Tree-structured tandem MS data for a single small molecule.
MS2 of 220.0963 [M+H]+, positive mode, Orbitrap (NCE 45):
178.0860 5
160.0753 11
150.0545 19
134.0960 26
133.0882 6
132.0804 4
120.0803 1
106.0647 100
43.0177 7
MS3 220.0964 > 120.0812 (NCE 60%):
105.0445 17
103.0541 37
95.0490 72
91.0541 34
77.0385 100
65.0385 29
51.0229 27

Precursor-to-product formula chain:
C12H14NO3+ -(C4H4O3)-> C8H10N+
- What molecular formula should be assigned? C12H13NO3
- Structure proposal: c12ccc(C(=O)O)cc1CCCN2C(C)=O
